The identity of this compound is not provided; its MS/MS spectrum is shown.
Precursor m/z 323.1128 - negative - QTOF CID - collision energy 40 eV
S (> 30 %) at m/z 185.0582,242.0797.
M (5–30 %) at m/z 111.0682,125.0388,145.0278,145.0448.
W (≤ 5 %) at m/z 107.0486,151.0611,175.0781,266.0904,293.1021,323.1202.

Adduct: [M-H]-
Formula: C15H15F3N4O
Name: N-methyl-N-[(4H-1,2,4-triazol-3-yl)methyl]-2-[3-(trifluoromethyl)phenyl]cyclopropane-1-carboxamide
Smiles: FC(F)(F)c1cccc(C2CC2C(=O)N(C)Cc2nnc[nH]2)c1
